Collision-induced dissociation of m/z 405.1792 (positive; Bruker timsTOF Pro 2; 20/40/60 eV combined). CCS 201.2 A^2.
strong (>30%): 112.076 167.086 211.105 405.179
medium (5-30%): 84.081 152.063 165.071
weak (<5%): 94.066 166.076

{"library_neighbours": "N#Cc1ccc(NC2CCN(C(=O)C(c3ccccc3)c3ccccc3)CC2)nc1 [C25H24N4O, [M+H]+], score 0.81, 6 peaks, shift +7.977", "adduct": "[M+H]+", "formula": "C22H23F3N2O2", "fragments": "211.105 C8H14F3N2O+; 112.076 C6H10NO+; 84.081 C5H10N+", "diagnostic_ions": "84.081 = tetrahydropyridinium (piperidine type)", "smiles": "c1cc(CC(=O)N2CCC(C(=O)NCC(F)(F)F)CC2)ccc1-c1ccccc1"}
